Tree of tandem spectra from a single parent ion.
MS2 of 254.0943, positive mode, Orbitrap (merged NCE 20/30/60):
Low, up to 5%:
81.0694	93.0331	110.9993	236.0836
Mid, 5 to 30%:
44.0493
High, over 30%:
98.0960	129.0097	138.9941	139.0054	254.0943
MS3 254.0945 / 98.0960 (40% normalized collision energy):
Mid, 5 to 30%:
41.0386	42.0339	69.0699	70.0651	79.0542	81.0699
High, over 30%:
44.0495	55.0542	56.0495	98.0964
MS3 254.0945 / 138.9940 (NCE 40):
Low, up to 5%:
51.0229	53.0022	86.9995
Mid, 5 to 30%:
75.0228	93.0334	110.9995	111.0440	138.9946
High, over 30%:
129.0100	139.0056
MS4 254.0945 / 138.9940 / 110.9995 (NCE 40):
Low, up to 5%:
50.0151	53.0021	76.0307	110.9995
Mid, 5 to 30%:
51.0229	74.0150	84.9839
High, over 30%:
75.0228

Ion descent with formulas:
C13H17ClNO2+, minus C7H5ClO2 gives C6H12N+
C13H17ClNO2+, minus C6H13NO gives C7H4ClO+, minus CO gives C6H4Cl+
Question: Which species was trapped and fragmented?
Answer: [M+H]+
Question: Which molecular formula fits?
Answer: C13H16ClNO2
Question: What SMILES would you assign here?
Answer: O=C(c1ccc(Cl)cc1)N1CCCCC1CO
